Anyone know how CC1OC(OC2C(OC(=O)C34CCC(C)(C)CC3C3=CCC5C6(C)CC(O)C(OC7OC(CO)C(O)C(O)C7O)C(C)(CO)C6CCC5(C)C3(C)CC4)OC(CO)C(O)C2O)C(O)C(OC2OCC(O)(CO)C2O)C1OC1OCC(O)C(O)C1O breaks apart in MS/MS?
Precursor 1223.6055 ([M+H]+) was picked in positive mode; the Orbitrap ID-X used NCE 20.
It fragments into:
85.028:11[C4H5O2+] 97.028:11[C5H5O2+] 111.043:16 115.038:14[C5H7O3+] 129.054:18[C6H9O3+] 147.064:14[C6H11O4+] 187.147:10 243.086:12[C11H15O6+] 273.097:15[C12H17O7+] 279.107:34[C11H19O8+] 309.118:23[C12H21O9+] 407.330:15 423.326:17 435.325:27 453.336:56 471.346:100
